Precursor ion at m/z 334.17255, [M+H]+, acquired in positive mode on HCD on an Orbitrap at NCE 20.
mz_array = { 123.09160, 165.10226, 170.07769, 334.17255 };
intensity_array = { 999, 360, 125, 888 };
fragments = 170.07769 C9H10F2N+, 165.10226 C9H13N2O+, 123.09160 C7H11N2+
formula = C18H21F2N3O
rdbe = 9
smiles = Cc1n[nH]c(C)c1C(C)CC(=O)N1CCc2c(F)ccc(F)c2C1
